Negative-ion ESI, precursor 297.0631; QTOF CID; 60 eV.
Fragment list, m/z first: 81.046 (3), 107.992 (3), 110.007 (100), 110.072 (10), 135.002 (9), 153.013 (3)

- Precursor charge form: [M-H]-
- Neutral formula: C12H12F2N4OS
- Can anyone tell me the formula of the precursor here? C12H11F2N4OS-
- Note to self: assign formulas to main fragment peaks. 135.002 C6H3N2S-; 110.072 C5H8N3-; 110.007 C5H4NS-
- Any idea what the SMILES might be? O=C(NCCc1ncc[nH]1)c1cccnc1SC(F)F
